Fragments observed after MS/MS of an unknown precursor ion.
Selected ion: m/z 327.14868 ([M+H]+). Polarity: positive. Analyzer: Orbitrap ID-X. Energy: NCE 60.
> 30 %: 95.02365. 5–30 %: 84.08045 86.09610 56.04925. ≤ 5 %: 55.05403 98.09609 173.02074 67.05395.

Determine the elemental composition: C14H22N4O3S. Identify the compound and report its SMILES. O=C(c1cn[nH]c1)N1CCC(S(=O)(=O)N2CCCCC2)CC1.
